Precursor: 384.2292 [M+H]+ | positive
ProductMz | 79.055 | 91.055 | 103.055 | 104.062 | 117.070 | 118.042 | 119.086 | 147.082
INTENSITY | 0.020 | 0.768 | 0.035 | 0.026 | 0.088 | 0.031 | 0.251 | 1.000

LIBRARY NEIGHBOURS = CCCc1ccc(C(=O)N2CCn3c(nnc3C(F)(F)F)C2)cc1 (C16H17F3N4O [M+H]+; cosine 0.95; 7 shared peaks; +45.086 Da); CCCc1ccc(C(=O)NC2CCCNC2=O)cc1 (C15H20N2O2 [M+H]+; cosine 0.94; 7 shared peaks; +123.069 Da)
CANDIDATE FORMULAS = C15H35ClN5O2P (+0.6 ppm), C22H29N3O3 (+2.7 ppm), C20H26FN7 (-3.8 ppm), C22H29F4N (-4.4 ppm); 46 CHNOPSFCl formulas within 10 ppm
FORMULA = C22H29N3O3
FRAGMENTS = 147.082 C10H11O+; 119.086 C9H11+; 118.042 C6H4N3+; 117.070 C9H9+; 103.055 C8H7+; 91.055 C7H7+
SMILES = C(=O)(NC1(c2nc(C3CCCC3)no2)CCOCC1)c1ccc(CCC)cc1
NAME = N-[4-(3-cyclopentyl-1,2,4-oxadiazol-5-yl)oxan-4-yl]-4-propylbenzamide
INSTRUMENT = Bruker timsTOF Pro 2
COLLISION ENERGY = 60 eV
CCS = 200.1
